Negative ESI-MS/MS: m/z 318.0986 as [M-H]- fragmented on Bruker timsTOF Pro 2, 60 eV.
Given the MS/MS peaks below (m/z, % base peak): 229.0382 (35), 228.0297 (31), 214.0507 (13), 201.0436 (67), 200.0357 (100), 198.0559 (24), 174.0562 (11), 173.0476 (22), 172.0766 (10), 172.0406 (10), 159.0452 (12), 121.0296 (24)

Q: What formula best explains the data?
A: C16H17NO6
Q: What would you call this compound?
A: 5-{[(4,5-dimethoxy-2-methylphenyl)formamido]methyl}furan-2-carboxylic acid
Q: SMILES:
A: COc1cc(C)c(C(=O)NCc2ccc(C(=O)O)o2)cc1OC
